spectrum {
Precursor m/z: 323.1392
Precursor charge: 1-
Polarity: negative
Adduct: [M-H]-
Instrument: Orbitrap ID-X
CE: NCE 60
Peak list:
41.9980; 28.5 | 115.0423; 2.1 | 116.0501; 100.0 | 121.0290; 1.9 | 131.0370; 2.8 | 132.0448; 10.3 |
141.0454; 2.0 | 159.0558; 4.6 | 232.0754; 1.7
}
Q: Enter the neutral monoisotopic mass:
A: 324.1474
Q: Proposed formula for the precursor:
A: C19H19N2O3-
Q: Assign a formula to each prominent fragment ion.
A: 159.0558 C9H7N2O-, 116.0501 C8H6N-, 41.9980 CNO-
Q: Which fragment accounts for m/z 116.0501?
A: C8H6N-
Q: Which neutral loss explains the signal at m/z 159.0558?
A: C10H12O2
Q: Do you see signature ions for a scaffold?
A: 41.9980 = cyanate
Q: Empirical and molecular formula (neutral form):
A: C19H20N2O3
Q: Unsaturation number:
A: 11
Q: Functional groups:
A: amide; methoxy; benzene ring; indole
Q: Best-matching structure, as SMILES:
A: COc1cccc(C(CNC(=O)c2cc3ccccc3[nH]2)OC)c1
